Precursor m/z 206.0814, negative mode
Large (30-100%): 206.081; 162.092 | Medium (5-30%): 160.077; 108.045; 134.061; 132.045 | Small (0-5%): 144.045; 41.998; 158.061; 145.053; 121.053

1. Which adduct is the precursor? [M-H]-
2. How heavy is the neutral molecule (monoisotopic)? 207.0895
3. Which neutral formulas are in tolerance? C6H14ClN5O (-0.1 ppm), C5H14N5O2P (+0.8 ppm), C9H15F2NS (-3.1 ppm), C11H13NO3 (-4.2 ppm)
4. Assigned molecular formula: C11H13NO3
5. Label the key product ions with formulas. 162.092 C10H12NO-, 160.077 C10H10NO-, 108.045 C6H6NO-
6. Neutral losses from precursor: CO2 (carbon dioxide) to 162.092; CH2O2 (formic acid (or H2O + CO)) to 160.077
7. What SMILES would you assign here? C1CCCc2[nH]c(=O)c(C(=O)O)cc2C1
8. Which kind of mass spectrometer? Orbitrap ID-X
9. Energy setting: NCE 20/30/45/60 merged
